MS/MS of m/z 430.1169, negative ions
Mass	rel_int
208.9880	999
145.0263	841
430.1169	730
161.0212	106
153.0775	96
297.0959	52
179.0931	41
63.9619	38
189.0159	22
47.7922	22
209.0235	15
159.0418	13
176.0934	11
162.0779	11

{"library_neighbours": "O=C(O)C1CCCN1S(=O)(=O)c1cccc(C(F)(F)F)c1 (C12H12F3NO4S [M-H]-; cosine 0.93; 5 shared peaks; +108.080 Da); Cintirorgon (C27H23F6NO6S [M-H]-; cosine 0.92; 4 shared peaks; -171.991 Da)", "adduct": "[M-H]-", "formula": "C17H20F3N5O3S", "fragments": "179.0931 C8H11N4O-; 63.9619 O2S-", "smiles": "CN(C)c1nc(N2CCOCC2)ncc1NS(=O)(=O)c1cccc(C(F)(F)F)c1", "instrument": "Orbitrap ID-X", "collision_energy": "merged NCE 20/60"}
